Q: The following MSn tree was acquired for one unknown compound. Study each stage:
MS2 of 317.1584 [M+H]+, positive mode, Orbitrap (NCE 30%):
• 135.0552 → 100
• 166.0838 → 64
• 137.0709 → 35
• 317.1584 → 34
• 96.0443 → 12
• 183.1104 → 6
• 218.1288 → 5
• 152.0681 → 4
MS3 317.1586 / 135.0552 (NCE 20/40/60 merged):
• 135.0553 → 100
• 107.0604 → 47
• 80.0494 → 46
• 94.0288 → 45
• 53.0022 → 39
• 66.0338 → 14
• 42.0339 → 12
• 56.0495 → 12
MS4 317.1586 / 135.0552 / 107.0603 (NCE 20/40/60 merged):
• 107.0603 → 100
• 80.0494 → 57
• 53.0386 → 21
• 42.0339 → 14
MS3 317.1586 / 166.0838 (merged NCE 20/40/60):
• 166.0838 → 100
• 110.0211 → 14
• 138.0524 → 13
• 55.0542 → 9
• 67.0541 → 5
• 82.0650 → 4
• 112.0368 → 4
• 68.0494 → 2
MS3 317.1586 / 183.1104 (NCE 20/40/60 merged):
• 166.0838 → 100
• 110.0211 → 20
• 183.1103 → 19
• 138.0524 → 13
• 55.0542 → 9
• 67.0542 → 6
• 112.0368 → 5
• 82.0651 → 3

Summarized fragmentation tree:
C14H20F3N4O+, minus C7H13F3N2 gives C7H7N2O+, minus CO gives C6H7N2+
C14H20F3N4O+, minus C7H9N3O gives C7H11F3N+
C14H20F3N4O+, minus C7H6N2O gives C7H14F3N2+
Which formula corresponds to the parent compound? C14H19F3N4O
Best-matching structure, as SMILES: Cc1ncc(C(=O)NC2CCCN(CC(F)(F)F)C2)c(C)n1
